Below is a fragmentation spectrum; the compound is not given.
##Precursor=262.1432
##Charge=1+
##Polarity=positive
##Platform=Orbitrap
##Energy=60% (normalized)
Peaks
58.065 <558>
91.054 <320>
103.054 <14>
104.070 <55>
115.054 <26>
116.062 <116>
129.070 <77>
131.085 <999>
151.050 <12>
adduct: [M+H]+
formula: C15H19NO3
smiles: CCN(CC(=O)O)C(=O)Cc1ccc2c(c1)CCC2
